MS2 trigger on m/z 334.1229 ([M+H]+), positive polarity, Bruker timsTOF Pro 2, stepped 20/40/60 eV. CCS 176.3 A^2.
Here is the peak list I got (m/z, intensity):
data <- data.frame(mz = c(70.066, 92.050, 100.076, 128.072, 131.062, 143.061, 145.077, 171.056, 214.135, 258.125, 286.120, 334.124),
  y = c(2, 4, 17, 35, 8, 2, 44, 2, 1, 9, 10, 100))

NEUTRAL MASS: 333.1147
FRAGMENTS: 286.120 C15H16N3O3+; 258.125 C14H16N3O2+; 145.077 C9H9N2+; 131.062 C8H7N2+; 128.072 C6H10NO2+; 100.076 C5H10NO+; 92.050 C6H6N+
DIAGNOSTIC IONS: 70.066 = pyrrolinium (proline/pyrrolidine immonium)
FORMULA: C16H19N3O3S
RDBE: 9
SMILES: CSCc1nc2ccccc2n1CC(=O)N1CCCC1C(=O)O
